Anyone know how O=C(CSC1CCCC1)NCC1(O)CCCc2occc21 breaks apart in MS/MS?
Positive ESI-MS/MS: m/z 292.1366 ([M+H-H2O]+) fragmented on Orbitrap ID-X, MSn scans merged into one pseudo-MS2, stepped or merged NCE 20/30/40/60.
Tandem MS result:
tall: m/z 77.0385 79.0541 92.0164 105.0698 133.0647 150.0913 292.1372
medium: m/z 46.9950 67.0540 69.0696 74.0058 95.0491 102.0008 103.0541 224.0742
